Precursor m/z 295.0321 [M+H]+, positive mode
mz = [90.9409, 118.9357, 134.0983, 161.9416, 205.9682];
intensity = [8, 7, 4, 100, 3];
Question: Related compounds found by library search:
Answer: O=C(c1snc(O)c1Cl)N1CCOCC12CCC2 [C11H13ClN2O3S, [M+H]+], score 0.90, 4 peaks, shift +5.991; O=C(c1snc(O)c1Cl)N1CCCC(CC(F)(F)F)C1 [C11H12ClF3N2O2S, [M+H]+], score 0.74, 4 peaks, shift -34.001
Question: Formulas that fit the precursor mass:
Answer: C10H12ClFN2O3S (+2.4 ppm), C8H14ClF3N2S2 (+3.1 ppm), C10H15ClN2O2S2 (-5.2 ppm), C9H9F3N4S2 (+9.4 ppm); 76 CHNOPSFCl formulas within 10 ppm
Question: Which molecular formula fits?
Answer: C10H12ClFN2O3S
Question: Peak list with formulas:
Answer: 161.9416 C4HClNO2S+, 134.0983 C6H13FNO+, 118.9357 C3ClOS+
Question: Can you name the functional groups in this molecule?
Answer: amide, morpholine, aryl chloride
Question: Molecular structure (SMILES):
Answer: O=C(c1snc(O)c1Cl)N1CCOC(CCF)C1
Question: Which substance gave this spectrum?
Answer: 4-chloro-5-[2-(2-fluoroethyl)morpholine-4-carbonyl]-1,2-thiazol-3-ol
Question: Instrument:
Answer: Bruker timsTOF Pro 2
Question: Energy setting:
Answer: 40 eV
Question: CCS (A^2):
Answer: 159.0
